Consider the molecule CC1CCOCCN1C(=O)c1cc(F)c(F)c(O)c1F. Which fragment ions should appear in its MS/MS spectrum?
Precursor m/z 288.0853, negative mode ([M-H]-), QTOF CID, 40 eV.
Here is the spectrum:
- STRONG (30-100%): 145.999 147.006 196.021 288.086
- MEDIUM (5-30%): 127.000 135.013 172.000 183.014 195.013 205.054 208.021 216.028 222.037
- WEAK (0-5%): 167.018 173.021 272.054
Collision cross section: 160.8
